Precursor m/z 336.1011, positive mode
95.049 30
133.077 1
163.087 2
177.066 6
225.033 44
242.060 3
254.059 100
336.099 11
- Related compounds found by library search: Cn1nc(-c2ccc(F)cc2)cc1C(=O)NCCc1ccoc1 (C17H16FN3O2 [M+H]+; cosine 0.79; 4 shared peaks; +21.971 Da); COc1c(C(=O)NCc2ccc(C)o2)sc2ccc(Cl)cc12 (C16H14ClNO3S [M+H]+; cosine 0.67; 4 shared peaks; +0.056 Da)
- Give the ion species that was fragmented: [M+H]+
- Which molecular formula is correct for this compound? C15H17N3O4S
- What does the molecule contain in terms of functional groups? sulfonamide; furan; pyrazole
- 2D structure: Cc1ccc(CNS(=O)(=O)c2ccc(-c3n[nH]c(C)c3C)o2)o1
- Compound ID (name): 5-(3,4-DIMETHYL-1H-PYRAZOL-5-YL)-N-[(5-METHYLFURAN-2-YL)METHYL]FURAN-2-SULFONAMIDE
- MS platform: Orbitrap ID-X
- Collision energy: NCE 15
